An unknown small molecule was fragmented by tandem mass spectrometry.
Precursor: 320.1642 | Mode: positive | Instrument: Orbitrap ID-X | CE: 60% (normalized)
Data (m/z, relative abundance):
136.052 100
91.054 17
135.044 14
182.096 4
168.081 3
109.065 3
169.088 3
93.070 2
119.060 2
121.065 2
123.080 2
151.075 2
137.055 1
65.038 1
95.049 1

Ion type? [M+H]+. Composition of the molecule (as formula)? C21H21NO2. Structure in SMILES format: COc1cccc(CNc2ccc3c4c(cccc24)CC3)c1OC.
